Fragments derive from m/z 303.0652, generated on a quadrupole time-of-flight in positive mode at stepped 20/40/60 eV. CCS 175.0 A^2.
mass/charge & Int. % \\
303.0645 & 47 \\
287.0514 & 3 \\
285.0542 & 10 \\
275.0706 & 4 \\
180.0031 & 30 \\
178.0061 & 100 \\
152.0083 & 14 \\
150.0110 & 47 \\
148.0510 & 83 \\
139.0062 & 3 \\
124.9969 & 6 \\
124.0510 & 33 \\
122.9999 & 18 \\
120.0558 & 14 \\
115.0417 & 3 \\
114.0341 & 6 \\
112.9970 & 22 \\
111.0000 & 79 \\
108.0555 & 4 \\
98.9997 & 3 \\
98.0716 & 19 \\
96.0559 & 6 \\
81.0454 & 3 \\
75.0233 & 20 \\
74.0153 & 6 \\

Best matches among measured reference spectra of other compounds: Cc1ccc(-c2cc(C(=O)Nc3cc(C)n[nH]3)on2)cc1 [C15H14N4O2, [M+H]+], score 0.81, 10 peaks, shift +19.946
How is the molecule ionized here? [M+H]+
Which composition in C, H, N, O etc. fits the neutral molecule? C14H11ClN4O2
Compound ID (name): 3-(3-chlorophenyl)-N-(1-methyl-1H-pyrazol-3-yl)-1,2-oxazole-5-carboxamide
Output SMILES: Cn1ccc(NC(=O)c2cc(-c3cccc(Cl)c3)no2)n1
